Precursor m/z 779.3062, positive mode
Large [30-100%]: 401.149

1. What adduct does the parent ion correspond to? [2M+Na]+
2. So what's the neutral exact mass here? 378.1580
3. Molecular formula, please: C22H22N2O4
4. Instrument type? Bruker timsTOF Pro 2
5. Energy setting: 20 eV
6. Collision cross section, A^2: 264.1
